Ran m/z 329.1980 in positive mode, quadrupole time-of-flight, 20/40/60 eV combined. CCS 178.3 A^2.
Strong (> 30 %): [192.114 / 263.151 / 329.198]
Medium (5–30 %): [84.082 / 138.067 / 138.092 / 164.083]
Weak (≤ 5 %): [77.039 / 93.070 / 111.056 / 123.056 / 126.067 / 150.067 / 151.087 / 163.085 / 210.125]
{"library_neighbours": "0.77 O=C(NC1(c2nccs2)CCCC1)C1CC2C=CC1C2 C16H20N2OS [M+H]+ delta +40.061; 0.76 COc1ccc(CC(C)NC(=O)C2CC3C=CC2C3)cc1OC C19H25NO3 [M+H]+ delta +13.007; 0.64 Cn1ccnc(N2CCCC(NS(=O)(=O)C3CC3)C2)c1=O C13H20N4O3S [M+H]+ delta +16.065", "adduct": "[M+H]+", "formula": "C18H24N4O2", "precursor_ion": "C18H25N4O2+", "fragments": "263.151 C13H19N4O2+, 192.114 C10H14N3O+, 164.083 C8H10N3O+, 138.092 C8H12NO+, 138.067 C6H8N3O+", "groups": "amide; piperidine", "smiles": "Cn1ccnc(N2CCCC(NC(=O)C3CC4C=CC3C4)C2)c1=O", "name": "N-[1-(4-methyl-3-oxo-3,4-dihydropyrazin-2-yl)piperidin-3-yl]bicyclo[2.2.1]hept-5-ene-2-carboxamide"}
